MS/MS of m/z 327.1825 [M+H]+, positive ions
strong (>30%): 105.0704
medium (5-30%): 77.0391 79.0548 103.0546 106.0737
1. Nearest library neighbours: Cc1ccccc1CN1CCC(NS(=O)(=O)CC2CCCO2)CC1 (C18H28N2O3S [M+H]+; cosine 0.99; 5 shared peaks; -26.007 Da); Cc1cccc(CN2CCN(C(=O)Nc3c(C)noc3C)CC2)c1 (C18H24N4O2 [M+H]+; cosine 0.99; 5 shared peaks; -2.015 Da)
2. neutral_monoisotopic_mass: 326.1743
3. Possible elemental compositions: C18H22N4O2 (+2.9 ppm), C18H30OS2 (+4.3 ppm), C11H19FN10O (+7.6 ppm); 32 CHNOPSFCl formulas within 10 ppm
4. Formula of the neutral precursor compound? C18H22N4O2
5. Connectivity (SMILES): Cc1ccccc1CNC(=O)Cc1noc(C23CCC2CNC3)n1
6. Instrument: Bruker timsTOF Pro 2
7. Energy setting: 60 eV
8. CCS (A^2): 172.5
